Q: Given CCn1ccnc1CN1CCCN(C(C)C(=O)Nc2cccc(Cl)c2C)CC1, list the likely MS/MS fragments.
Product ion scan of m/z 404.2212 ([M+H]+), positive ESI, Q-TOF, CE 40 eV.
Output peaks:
BIG PEAKS, 30-100%: 109.0768 [C6H9N2+], 112.1004 [C6H12N2+], 308.1519 [C16H23ClN3O+]
MID-SIZE PEAKS, 5-30%: 81.0447 [C4H5N2+], 84.0814 [C5H10N+], 96.0816 [C6H10N+], 139.1238 [C8H15N2+], 234.0674, 239.0952 [C12H16ClN2O+], 251.0960 [C13H16ClN2O+], 265.1109 [C14H18ClN2O+]
SMALL PEAKS, 0-5%: 70.0659 [C4H8N+], 82.0650 [C5H8N+], 99.0930 [C5H11N2+], 168.0564, 309.1505
